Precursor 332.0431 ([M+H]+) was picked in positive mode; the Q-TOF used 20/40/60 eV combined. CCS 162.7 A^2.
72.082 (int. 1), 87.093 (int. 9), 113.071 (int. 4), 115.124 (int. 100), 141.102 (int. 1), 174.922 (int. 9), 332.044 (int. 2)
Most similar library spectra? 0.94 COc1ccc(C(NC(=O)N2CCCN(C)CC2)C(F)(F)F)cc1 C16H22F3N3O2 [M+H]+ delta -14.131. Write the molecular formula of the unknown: C12H18BrN3OS. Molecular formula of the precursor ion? C12H19BrN3OS+. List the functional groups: tertiary amine, urea, thiophene, aryl bromide. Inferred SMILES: CN1CCCN(C(=O)NCc2cc(Br)cs2)CC1.
